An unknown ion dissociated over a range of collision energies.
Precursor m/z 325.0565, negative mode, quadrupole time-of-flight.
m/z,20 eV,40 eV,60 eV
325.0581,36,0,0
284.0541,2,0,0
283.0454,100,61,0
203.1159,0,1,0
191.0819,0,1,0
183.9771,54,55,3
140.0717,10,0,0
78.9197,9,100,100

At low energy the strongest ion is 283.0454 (C12H16BrN2O-), but at high energy 78.9197 (Br-) outgrows it.
{"adduct": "[M-H]-", "formula": "C14H19BrN2O2", "smiles": "CC(=O)NC(C(=O)Nc1ccc(Br)c(C)c1)C(C)C"}
